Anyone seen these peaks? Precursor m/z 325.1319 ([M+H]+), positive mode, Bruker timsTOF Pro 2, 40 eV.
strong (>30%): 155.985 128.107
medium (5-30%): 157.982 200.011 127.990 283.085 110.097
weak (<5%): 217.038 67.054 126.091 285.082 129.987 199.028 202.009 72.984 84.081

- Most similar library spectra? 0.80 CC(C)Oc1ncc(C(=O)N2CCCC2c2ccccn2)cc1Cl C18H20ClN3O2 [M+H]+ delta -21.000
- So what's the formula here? C16H21ClN2O3
- Product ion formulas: 283.085 C13H16ClN2O3+, 155.985 C6H3ClNO2+, 128.107 C7H14NO+, 127.990 C5H3ClNO+, 126.091 C7H12NO+, 110.097 C7H12N+, 67.054 C5H7+
- What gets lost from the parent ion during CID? C3H6 (propene) to 283.085
- Report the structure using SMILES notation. CC(C)Oc1ncc(C(=O)N2CCOC3CCCC32)cc1Cl
